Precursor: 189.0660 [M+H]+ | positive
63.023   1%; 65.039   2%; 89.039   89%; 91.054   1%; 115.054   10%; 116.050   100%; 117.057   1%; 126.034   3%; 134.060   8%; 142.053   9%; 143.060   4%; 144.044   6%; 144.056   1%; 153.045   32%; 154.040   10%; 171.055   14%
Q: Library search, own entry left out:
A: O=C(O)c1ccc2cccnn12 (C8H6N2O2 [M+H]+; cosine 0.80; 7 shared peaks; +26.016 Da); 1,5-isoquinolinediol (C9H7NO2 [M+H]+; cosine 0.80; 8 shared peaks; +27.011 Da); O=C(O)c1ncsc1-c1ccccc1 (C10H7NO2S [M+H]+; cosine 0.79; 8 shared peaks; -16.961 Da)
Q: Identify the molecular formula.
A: C10H8N2O2
Q: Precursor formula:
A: C10H9N2O2+
Q: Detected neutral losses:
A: H2O (water) to 171.055, H4O2 (two waters) to 153.045, CH2O2 (formic acid (or H2O + CO)) to 143.060
Q: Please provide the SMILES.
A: O=C(O)c1ccccc1-c1cn[nH]c1
Q: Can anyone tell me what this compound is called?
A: 2-(1H-pyrazol-4-yl)benzoic acid
Q: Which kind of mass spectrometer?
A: Orbitrap ID-X
Q: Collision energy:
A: 60% (normalized)
